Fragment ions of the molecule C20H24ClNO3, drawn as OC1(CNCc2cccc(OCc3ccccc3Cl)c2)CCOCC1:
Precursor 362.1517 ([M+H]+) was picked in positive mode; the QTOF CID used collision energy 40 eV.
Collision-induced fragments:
91.055 2; 125.016 100; 152.062 2; 153.071 4; 165.070 3; 166.078 3; 167.086 20; 168.094 26; 175.032 13; 177.070 5; 178.078 8; 181.065 5; 195.081 27; 196.089 18; 203.063 10; 213.047 2; 231.058 64
Ion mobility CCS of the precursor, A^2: 185.1
